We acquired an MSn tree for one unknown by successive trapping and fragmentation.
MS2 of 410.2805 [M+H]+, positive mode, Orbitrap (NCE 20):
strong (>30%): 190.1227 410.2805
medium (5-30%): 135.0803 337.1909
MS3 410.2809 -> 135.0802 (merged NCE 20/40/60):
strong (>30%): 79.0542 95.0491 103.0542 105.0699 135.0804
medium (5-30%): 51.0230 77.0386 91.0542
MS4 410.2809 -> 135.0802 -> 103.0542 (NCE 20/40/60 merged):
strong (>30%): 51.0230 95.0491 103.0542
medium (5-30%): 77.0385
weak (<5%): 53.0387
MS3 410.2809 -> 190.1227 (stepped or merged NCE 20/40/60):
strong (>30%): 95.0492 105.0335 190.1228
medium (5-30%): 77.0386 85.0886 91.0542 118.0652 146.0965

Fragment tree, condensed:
C25H36N3O2+ -(C16H25N3O)-> C9H11O+ -(CH4O)-> C8H7+
C25H36N3O2+ -(C13H20N2O)-> C12H16NO+
Identify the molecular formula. C25H35N3O2
Molecular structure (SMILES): CCN(CC)Cc1ccc(C(=O)N(CCc2ccccc2OC)C2CCNC2)cc1
